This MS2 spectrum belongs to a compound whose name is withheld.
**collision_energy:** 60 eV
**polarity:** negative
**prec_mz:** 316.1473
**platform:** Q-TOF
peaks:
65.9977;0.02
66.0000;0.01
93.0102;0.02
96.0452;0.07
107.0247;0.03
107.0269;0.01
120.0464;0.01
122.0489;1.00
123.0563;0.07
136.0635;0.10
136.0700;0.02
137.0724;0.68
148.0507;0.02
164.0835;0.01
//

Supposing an [M-H]- ion, M works out to 316.1473 + 1.0073 = 317.1546 Da.
Mass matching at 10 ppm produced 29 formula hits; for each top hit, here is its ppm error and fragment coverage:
C14H21F2N3O3 -1.6 ppm, 100%
C17H20FN3O2 +2.0 ppm, 100%
C12H21ClFN7 +4.7 ppm, 100%
C10H17F2N9O +6.8 ppm, 100%
Both C17H20FN3O2 and C14H21F2N3O3 account for the product ions equally. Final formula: C17H20FN3O2 (+2.0 ppm, RDBE 9).
Peak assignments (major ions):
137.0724 C7H9N2O-, loss of C10H10FNO
136.0635 C7H8N2O-, loss of C10H11FNO
123.0563 C6H7N2O-, loss of C11H12FNO
122.0489 C6H6N2O-, loss of C11H13FNO
107.0247 C5H3N2O-, loss of C12H16FNO
96.0452 C5H6NO-, loss of C12H13FN2O
Substructures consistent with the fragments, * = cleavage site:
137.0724 *Cc1nc(O)cc(CC)n1
136.0635 *Cc1nc(O)cc(CC)n1
123.0563 *c1nc(O)cc(CC)n1
122.0489 *c1nc(O)cc(CC)n1
The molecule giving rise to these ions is CCc1cc(O)nc(CN2CC(O)CC2c2ccc(F)cc2)n1 (C17H20FN3O2).
